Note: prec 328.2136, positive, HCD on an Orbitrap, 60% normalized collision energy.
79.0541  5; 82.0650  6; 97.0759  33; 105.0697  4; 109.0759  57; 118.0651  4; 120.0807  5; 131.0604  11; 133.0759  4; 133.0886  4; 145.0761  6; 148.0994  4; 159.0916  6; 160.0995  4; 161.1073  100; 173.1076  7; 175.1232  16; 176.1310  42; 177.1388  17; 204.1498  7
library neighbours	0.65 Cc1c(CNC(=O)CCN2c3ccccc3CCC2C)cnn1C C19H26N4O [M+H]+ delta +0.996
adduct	[M+H]+
formula	C18H25N5O
fragments	177.1388 C11H17N2+; 176.1310 C11H16N2+; 175.1232 C11H15N2+; 173.1076 C11H13N2+; 161.1073 C10H13N2+; 131.0604 C8H7N2+; 109.0759 C6H9N2+; 97.0759 C5H9N2+
groups	amide, aniline nitrogen, benzene ring, pyrazole
smiles	C(=NNC(=O)Cn1nc(C)cc1C)c1ccc(N(CC)CC)cc1
